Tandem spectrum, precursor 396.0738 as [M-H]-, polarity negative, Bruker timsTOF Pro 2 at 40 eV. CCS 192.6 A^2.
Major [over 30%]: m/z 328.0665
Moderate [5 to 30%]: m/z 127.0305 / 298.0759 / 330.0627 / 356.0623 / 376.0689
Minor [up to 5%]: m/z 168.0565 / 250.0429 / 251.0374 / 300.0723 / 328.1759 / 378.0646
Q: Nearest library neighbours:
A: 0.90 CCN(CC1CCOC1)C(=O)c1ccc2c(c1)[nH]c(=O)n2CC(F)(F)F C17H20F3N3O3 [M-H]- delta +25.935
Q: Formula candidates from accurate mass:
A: C18H15ClF3N3O2 (+1.5 ppm), C12H18F2N5O4PS (+6.4 ppm), C16H17F2N5OS2 (-8.0 ppm); 186 CHNOPSFCl formulas within 10 ppm
Q: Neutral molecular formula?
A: C18H15ClF3N3O2
Q: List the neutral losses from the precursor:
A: FH (hydrogen fluoride) to 376.0689
Q: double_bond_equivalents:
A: 11
Q: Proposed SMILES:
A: CN(Cc1ccccc1Cl)C(=O)c1ccc2c(c1)[nH]c(=O)n2CC(F)(F)F
